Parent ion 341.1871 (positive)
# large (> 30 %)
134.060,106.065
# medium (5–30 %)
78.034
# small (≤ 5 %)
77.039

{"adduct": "[M+H]+", "neutral_mass": "340.1787", "formula": "C20H24N2O3", "fragments": "134.060 C8H8NO+; 106.065 C7H8N+; 78.034 C5H4N+", "smiles": "n1ccccc1CCC(=O)N1CCc2cc(OC)c(OC)cc2CC1", "instrument": "Bruker timsTOF Pro 2", "collision_energy": "60 eV", "ccs": "170.1"}
